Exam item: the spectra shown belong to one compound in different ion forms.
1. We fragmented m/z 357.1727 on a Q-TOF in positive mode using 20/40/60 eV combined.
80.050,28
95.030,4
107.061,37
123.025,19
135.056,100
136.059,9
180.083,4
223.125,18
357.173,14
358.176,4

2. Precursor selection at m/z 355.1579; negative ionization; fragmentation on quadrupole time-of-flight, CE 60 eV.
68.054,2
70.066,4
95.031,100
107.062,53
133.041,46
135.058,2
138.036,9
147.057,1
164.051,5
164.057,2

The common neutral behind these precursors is 356.1654 from 357.1727 as [M+H]+; 356.1652 from 355.1579 as [M-H]-.
Candidate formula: C19H21FN4O2. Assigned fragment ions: from the [M+H]+ precursor, 223.125 C12H16FN2O+; 180.083 C10H11FNO+; 123.025 C7H4FO+; 95.030 C6H4F+; 80.050 C5H6N+. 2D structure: O=C(c1ccc(F)cc1)N1CCCN(C(=O)c2c[nH]nc2C2CC2)CC1.
